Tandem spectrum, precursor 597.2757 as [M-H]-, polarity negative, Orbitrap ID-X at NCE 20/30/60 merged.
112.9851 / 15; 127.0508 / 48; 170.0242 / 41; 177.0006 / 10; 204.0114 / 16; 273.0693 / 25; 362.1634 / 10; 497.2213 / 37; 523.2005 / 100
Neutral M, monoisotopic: 598.2825. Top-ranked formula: C31H42N4O6S. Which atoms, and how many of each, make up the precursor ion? C31H41N4O6S-. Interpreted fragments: 523.2005 C27H31N4O5S-; 497.2213 C26H33N4O4S-; 273.0693 C14H13N2O2S-; 127.0508 C5H7N2O2-. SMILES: CC(C(=O)NC(C(=O)N1CCCC1c1nc(C(=O)c2cccc(O)c2)cs1)C1CCCCC1)N(C)C(=O)OC(C)(C)C. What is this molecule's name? cIAP1 ligand 1.
